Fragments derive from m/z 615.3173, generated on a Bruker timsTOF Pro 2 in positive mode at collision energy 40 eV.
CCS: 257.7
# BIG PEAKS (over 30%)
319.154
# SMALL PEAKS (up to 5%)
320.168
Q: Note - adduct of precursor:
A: [2M+Na]+
Q: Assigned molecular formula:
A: C17H20N4O
Q: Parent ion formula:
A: C34H40N8NaO2+
Q: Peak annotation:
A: 319.154 C17H20N4NaO+
